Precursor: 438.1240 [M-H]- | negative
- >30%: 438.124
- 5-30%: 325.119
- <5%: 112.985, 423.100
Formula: C21H21N5O4S. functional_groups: amide, methoxy, benzene ring. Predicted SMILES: COc1cc(C(=O)Nc2ccc(-c3nn4c(C)nnc4s3)cc2C)cc(OC)c1OC. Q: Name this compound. 3,4,5-trimethoxy-N-[2-methyl-4-(3-methyl[1,2,4]triazolo[3,4-b][1,3,4]thiadiazol-6-yl)phenyl]benzamide. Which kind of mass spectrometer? Orbitrap ID-X. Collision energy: NCE 20.
